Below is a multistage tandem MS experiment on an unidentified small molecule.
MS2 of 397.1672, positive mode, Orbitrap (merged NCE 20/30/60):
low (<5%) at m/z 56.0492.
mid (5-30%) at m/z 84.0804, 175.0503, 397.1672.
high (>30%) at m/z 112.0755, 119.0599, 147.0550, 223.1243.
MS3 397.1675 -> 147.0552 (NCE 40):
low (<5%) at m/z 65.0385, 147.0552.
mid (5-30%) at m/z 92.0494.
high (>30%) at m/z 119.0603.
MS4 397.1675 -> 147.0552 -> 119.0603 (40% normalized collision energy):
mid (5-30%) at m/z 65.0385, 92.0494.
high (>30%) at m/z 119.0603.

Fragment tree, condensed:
C21H22FN4O3+ -(C13H15FN2O2)-> C8H7N2O+ -(CO)-> C7H7N2+
adduct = [M+H]+
formula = C21H21FN4O3
smiles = c12ccccc1[nH]c(=O)n2CC(=O)N1CCC(C(=O)Nc2cccc(F)c2)CC1
